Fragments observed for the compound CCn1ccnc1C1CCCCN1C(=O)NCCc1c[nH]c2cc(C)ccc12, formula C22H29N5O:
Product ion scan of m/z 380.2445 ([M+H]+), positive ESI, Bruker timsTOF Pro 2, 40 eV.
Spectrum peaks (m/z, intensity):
84.081	107	C5H10N+
97.076	999	C5H9N2+
163.124	89	C10H15N2+
180.150	125	C10H18N3+
206.130	214	C11H16N3O+
